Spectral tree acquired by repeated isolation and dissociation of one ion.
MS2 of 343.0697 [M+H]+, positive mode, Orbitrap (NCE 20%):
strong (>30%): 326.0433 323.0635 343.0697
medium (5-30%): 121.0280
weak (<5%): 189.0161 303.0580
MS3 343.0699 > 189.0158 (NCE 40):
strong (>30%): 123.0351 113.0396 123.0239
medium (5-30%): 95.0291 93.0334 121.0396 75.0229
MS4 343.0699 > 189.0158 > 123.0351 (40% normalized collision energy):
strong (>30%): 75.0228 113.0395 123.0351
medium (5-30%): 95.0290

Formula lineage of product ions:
C15H11F4N2O3+ -(C7H7FN2O)-> C8H4F3O2+
- Give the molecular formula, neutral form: C15H10F4N2O3
- Elucidated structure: NC(=O)c1cc(NC(=O)c2ccccc2OC(F)(F)F)ccc1F
